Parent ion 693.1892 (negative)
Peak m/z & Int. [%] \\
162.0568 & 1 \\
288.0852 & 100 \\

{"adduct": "[2M-H]-", "formula": "C15H16F3NO5", "fragments": "288.0852 C13H13F3NO3-", "rdbe": "7", "smiles": "O=C(O)COc1ccc(C(=O)N2CCOCC2CC(F)(F)F)cc1", "instrument": "Bruker timsTOF Pro 2", "collision_energy": "60 eV", "ccs": "239.9"}
